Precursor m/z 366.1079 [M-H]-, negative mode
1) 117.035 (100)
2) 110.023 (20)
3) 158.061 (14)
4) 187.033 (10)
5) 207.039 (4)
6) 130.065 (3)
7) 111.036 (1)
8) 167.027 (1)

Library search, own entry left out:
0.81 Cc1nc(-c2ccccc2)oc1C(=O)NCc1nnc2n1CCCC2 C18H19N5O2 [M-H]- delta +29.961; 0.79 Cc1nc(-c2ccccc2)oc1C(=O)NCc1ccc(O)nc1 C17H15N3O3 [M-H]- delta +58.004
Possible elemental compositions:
C17H16F3N3O3 (+2.2 ppm), C13H20F6NO2P (+4.3 ppm), C10H21F3N3O6P (+8.6 ppm), C22H16F3NO (-8.8 ppm); 105 CHNOPSFCl formulas within 10 ppm
Candidate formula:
C17H16F3N3O3
Key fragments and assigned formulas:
207.039 C7H6F3N2O2-; 158.061 C10H8NO-; 110.023 C3H3F3N-
Hydrogen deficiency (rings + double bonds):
10
Groups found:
amide, lactam, benzene ring, trifluoromethyl
Chemical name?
4-methyl-N-[2-oxo-1-(2,2,2-trifluoroethyl)pyrrolidin-3-yl]-2-phenyl-1,3-oxazole-5-carboxamide
Top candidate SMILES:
Cc1nc(-c2ccccc2)oc1C(=O)NC1CCN(CC(F)(F)F)C1=O
Instrument:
Bruker timsTOF Pro 2
Energy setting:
40 eV
Collision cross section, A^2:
188.5
